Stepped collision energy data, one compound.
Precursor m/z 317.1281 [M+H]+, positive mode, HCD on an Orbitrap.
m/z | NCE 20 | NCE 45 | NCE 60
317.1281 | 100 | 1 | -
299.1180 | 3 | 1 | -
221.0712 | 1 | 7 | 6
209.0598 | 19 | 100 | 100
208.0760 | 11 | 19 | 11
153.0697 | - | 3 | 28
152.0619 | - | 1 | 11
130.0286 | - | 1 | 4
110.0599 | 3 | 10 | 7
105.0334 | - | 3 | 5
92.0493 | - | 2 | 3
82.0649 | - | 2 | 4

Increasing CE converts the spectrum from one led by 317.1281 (C20H17N2O2+) to one led by 209.0598 (C14H9O2+).
Q: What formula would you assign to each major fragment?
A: 209.0598 C14H9O2+, 208.0760 C14H10NO+, 153.0697 C12H9+, 152.0619 C12H8+
Q: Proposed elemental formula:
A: C20H16N2O2
Q: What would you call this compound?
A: 2-benzoyl-N-(3-pyridinylmethyl)benzamide
Q: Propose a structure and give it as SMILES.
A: O=C(NCc1cccnc1)c1ccccc1C(=O)c1ccccc1
